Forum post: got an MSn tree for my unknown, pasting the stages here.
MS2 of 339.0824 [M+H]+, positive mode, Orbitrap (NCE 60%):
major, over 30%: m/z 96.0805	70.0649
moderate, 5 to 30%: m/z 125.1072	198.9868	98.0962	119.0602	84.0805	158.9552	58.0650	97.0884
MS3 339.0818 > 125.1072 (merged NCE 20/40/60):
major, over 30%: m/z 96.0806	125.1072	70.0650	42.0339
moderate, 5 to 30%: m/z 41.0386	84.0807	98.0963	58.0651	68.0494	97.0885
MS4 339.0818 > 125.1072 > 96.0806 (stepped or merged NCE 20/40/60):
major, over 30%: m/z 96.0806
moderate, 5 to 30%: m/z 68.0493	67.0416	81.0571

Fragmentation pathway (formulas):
C14H20BrN4O+ -(C7H7BrN2O)-> C7H13N2+ -(CH3N)-> C6H10N+
formula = C14H19BrN4O
smiles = O=C1C(N2CC(Cn3cc(Br)cn3)C2)CCN1C1CC1
name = 3-{3-[(4-bromo-1H-pyrazol-1-yl)methyl]azetidin-1-yl}-1-cyclopropylpyrrolidin-2-one
